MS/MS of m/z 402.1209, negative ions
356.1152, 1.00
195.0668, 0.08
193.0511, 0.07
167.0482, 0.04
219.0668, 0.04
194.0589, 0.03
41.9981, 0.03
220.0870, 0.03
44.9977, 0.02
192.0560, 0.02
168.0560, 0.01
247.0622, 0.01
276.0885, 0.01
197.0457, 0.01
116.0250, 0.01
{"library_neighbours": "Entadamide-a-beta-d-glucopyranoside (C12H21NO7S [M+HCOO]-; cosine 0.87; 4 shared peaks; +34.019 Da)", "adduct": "[M+HCOO]-", "formula": "C20H15N5O2", "fragments": "356.1152 C20H14N5O2-; 167.0482 C10H5N3-", "smiles": "o1cccc1Cn1ncc2c(C(=O)NCC#C)cc(-c3cccnc3)nc21", "instrument": "Orbitrap ID-X", "collision_energy": "merged NCE 15/20/60"}
